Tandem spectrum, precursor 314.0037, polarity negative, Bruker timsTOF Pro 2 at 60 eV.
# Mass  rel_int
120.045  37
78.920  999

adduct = [M-H]-
neutral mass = 315.0106
formula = C12H14BrNO4
fragments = 120.045 C7H6NO-, 78.920 Br-
diagnostic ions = 78.920 = bromide
smiles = O=C(Nc1ccc(Br)c(CO)c1)C1COCCO1
name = N-[4-bromo-3-(hydroxymethyl)phenyl]-1,4-dioxane-2-carboxamide
